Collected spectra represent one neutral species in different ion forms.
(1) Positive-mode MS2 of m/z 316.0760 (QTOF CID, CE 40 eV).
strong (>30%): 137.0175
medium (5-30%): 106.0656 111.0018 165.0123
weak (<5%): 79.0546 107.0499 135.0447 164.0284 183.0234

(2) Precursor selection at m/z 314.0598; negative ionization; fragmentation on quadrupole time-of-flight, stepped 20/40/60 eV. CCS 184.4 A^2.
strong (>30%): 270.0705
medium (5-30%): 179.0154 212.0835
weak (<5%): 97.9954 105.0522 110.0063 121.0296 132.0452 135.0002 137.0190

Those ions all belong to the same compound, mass 315.0687 from 316.0760 as [M+H]+; 315.0671 from 314.0598 as [M-H]-.
Formula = C15H13N3O3S
Fragments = from the [M-H]- precursor, 270.0705 C14H12N3OS-; 137.0190 C6H5N2S-
Smiles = O=C(Cc1cn2ccsc2n1)NC(C(=O)O)c1ccccc1
